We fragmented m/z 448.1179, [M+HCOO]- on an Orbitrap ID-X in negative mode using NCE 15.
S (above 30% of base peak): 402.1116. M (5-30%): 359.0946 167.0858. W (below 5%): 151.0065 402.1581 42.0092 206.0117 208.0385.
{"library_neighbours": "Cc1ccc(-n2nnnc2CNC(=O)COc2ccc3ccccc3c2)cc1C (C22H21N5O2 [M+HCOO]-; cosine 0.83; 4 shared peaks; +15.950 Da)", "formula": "C22H18ClN5O", "rdbe": "16", "groups": "amide, benzene ring, aryl chloride", "smiles": "O=C(NCc1nnnn1-c1ccc(Cl)cc1)C(c1ccccc1)c1ccccc1"}
